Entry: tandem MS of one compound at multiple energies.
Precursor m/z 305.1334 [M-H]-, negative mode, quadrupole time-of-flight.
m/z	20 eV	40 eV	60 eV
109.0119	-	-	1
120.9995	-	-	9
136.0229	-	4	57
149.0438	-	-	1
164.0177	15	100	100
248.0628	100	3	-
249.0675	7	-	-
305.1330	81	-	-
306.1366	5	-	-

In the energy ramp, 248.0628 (C12H12N2O2S-) starts as the base peak and 164.0177 (C8H6NOS-) ends as it.
{"fragments": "248.0628 C12H12N2O2S-, 164.0177 C8H6NOS-, 136.0229 C7H6NS-", "formula": "C16H22N2O2S", "smiles": "Cc1cc(SC(C)(C)C)ccc1NC(=O)C1CCC(=O)N1"}
